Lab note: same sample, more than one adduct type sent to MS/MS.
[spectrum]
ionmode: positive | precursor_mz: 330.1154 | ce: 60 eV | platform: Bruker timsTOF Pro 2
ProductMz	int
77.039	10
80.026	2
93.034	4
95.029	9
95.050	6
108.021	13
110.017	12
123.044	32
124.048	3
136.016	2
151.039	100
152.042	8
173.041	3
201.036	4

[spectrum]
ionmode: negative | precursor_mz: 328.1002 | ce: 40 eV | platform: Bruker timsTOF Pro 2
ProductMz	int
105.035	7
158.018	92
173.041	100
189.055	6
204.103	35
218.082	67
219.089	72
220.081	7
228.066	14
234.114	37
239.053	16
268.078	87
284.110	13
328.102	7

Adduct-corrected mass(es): 329.1081 from 330.1154 as [M+H]+, 329.1075 from 328.1002 as [M-H]-.
formula	C15H17F2NO5
fragments	from the [M+H]+ precursor, 201.036 C9H7F2O3+; 151.039 C8H7O3+; 123.044 C7H7O2+; 95.050 C6H7O+; 77.039 C6H5+
smiles	COc1cc(C(=O)N2CCC(C(=O)O)CC2)ccc1OC(F)F
